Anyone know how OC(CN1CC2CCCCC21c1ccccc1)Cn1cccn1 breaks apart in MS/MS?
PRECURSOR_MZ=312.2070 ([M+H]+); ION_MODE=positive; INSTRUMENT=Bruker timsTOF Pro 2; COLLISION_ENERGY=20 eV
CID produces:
major (>30%): 125.0714 154.0983 312.2075
moderate (5-30%): 171.1175
minor (<5%): 86.0605 129.0703
Ion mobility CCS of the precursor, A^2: 169.6
